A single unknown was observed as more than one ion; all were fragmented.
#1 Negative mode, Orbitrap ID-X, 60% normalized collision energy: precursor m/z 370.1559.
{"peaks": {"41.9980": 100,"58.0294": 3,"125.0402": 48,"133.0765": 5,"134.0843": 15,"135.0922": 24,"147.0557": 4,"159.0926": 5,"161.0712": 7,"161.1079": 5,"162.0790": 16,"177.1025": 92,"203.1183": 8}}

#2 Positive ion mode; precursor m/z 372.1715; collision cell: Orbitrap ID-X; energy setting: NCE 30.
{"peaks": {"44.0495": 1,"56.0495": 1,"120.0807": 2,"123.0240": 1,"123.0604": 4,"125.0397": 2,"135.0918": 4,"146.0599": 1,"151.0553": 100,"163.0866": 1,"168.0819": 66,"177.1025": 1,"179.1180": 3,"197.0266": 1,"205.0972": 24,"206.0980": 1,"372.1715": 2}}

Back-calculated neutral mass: 371.1632 from 370.1559 as [M-H]-, 371.1642 from 372.1715 as [M+H]+.
FORMULA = C20H22FN3O3
FRAGMENTS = from the [M-H]- precursor, 177.1025 C10H13N2O-, 162.0790 C9H10N2O-, 135.0922 C8H11N2-, 134.0843 C8H10N2-, 41.9980 CNO-
SMILES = CC(=O)Nc1c(C)cc(NC(=O)NC2COc3ccc(F)cc3C2)cc1C
